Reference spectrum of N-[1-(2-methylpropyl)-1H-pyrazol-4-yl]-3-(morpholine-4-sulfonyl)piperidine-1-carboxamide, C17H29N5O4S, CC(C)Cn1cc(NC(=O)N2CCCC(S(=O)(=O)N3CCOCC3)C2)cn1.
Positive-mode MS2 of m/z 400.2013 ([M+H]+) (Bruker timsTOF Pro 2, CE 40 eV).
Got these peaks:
above 30% of base peak: 197.1287 166.0978 [C8H12N3O+] 110.0353 [C4H4N3O+] 84.0812 [C5H10N+]
5-30%: 249.1712 [C13H21N4O+] 193.1091 [C9H13N4O+] 114.0554 112.0762 [C6H10NO+]
below 5%: 313.1334 [C13H21N4O3S+] 235.1115 169.1338 100.0763 [C5H10NO+] 88.0763 [C4H10NO+]
